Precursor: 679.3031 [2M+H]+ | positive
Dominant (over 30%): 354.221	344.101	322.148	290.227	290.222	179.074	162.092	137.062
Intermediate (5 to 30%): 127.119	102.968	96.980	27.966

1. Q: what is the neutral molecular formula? C20H21NO4
2. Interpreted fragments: 162.092 C10H12NO+
3. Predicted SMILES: COc1cccc(C(CC(=O)O)NC(=O)C2CCc3ccccc32)c1
4. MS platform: Bruker timsTOF Pro 2
5. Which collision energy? 40 eV
6. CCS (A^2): 251.2
